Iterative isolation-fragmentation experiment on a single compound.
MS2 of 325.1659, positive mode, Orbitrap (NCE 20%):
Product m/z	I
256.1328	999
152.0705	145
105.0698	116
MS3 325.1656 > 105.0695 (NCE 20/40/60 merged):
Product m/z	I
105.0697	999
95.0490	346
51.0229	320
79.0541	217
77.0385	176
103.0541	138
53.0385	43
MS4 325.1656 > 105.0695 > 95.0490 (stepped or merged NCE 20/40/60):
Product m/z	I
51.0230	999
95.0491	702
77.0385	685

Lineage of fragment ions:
C18H21N4O2+ -(C10H12N4O2)-> C8H9+
{"adduct": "[M+H]+", "formula": "C18H20N4O2", "smiles": "COc1cc(CNn2cnnc2)ccc1OCCc1ccccc1"}
